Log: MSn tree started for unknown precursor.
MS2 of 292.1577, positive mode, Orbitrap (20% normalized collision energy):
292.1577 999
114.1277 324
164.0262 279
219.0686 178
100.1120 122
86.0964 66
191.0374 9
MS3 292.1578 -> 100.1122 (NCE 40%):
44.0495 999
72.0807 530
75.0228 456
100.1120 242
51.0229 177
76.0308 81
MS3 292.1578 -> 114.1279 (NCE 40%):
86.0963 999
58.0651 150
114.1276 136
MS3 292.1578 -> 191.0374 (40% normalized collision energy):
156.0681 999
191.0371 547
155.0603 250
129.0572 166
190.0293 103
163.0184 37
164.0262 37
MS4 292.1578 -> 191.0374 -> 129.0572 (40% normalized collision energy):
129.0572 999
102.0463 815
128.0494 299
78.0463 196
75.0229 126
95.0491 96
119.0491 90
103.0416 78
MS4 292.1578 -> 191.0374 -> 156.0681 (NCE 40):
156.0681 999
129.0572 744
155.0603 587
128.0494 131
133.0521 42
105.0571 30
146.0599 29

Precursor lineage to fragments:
C16H23ClN3+ -(C10H9ClN2)-> C6H14N+
C16H23ClN3+ -(C9H7ClN2)-> C7H16N+
C16H23ClN3+ -(C6H15N)-> C10H8ClN2+ -(CHClN)-> C9H7N+
C16H23ClN3+ -(C6H15N)-> C10H8ClN2+ -(Cl)-> C10H8N2+
1. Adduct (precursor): [M+H]+
2. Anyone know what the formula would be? C16H22ClN3
3. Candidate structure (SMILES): CCN(CC)CCCNc1ccnc2cc(Cl)ccc12
4. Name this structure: AQ-13 free base
